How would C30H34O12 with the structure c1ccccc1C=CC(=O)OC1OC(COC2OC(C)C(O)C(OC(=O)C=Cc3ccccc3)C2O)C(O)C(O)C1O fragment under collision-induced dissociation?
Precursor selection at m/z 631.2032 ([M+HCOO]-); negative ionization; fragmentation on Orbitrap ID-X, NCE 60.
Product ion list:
        m/z  norm. int.
     44.998          13
     59.013           8
     71.014           3
     73.029           5
    103.055          10
    131.050           5
    133.066           5
    147.045         100
    161.060          13
